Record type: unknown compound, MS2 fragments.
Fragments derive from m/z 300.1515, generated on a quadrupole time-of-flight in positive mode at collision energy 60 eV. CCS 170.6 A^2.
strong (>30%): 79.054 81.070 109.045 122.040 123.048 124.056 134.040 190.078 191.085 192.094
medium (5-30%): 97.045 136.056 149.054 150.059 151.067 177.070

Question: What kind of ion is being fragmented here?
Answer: [M+H]+
Question: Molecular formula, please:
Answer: C17H18FN3O
Question: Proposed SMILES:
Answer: Cn1cnc(-c2ccc(F)cc2)c1NC(=O)C1CC=CCC1
